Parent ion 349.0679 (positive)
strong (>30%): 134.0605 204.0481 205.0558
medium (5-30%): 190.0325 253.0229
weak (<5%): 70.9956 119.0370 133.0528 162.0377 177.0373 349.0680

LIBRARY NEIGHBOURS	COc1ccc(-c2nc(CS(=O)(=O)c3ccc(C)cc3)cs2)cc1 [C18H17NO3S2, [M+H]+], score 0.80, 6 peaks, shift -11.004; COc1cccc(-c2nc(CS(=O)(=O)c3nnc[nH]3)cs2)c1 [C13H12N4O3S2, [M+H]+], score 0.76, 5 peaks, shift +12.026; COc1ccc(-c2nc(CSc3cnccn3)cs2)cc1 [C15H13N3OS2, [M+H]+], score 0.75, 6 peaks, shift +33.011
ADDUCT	[M+H]+
CANDIDATE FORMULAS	C16H16N2O3S2 (+1.1 ppm), C14H21O4PS2 (-3.6 ppm), C16H9ClN8 (-9.3 ppm); 125 CHNOPSFCl formulas within 10 ppm
FORMULA	C16H16N2O3S2
FRAGMENTS	253.0229 C11H11NO2S2+, 205.0558 C11H11NOS+, 204.0481 C11H10NOS+, 190.0325 C10H8NOS+
SMILES	COc1ccc(-c2nc(CS(=O)Cc3cc(C)no3)cs2)cc1
INSTRUMENT	Bruker timsTOF Pro 2
COLLISION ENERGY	stepped 20/40/60 eV
CCS	173.5
